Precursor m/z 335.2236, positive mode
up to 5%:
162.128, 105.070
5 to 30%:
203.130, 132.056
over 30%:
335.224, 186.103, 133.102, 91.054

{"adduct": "[M+H]+", "candidate_formulas": "C21H26N4 (+1.7 ppm), C17H31FO5 (+2.3 ppm), C15H28F2N4O2 (-5.1 ppm), C15H31ClN4O2 (+8.3 ppm), C21H31FS (+9.8 ppm); 21 CHNOPSFCl formulas within 10 ppm", "formula": "C21H26N4", "diagnostic_ions": "91.054 = benzyl/tropylium", "rdbe": "11", "smiles": "CC(NC1CCN(c2ccc(C#N)cn2)CC1)C(C)c1ccccc1", "instrument": "Bruker timsTOF Pro 2", "collision_energy": "20 eV", "ccs": "184.4"}
